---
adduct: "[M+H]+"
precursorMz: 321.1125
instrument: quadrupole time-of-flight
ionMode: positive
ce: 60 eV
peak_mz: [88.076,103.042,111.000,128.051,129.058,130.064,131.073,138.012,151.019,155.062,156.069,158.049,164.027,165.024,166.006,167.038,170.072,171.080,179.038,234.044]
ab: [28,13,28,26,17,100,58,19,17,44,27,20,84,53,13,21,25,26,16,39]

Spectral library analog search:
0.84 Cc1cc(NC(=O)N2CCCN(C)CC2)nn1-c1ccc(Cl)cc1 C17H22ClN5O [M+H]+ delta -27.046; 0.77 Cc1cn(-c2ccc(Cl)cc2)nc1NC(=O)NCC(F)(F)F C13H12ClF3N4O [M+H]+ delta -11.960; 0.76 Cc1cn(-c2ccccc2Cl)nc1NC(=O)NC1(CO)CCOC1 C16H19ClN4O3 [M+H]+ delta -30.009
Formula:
C15H17ClN4O2
Which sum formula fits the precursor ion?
C15H18ClN4O2+
Annotate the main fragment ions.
234.044 C11H9ClN3O+, 111.000 C6H4Cl+, 88.076 C4H10NO+
Candidate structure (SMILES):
c1c(Cl)cccc1-n1nc(NC(=O)N2CCOCC2)cc1C
What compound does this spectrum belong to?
N-[1-(3-chlorophenyl)-5-methyl-1H-pyrazol-3-yl]morpholine-4-carboxamide
